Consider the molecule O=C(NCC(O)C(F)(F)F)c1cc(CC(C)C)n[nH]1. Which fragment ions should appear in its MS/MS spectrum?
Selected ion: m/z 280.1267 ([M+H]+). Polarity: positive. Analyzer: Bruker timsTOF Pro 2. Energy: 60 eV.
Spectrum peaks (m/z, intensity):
**s (> 30 %)** 80.037, 108.032, 151.087
**m (5–30 %)** 77.039, 79.029, 121.040
**w (≤ 5 %)** 67.029, 82.065
Ion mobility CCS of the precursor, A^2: 161.6
